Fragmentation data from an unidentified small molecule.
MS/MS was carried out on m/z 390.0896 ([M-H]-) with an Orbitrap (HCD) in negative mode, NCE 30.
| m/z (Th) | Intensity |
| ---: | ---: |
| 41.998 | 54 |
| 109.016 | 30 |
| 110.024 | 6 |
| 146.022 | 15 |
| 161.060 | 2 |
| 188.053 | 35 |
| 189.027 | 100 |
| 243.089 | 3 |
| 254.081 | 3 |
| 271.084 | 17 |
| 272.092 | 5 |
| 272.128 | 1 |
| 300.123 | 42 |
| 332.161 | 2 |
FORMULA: C19H16F3N3OS
SMILES: Cc1sc(CCNC(=O)c2ccc(C(F)(F)F)nc2)nc1-c1ccccc1
